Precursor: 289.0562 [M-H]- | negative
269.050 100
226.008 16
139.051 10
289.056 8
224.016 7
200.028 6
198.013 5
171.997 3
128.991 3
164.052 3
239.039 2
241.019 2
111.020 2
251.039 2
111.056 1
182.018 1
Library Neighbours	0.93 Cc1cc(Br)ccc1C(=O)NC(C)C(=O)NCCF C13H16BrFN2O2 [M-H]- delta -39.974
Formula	C12H13ClF2N2O2
Smiles	C(CF)NC(=O)C(C)NC(=O)c1ccc(F)c(Cl)c1
Instrument	Bruker timsTOF Pro 2
Collision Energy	20 eV
Ccs	162.8
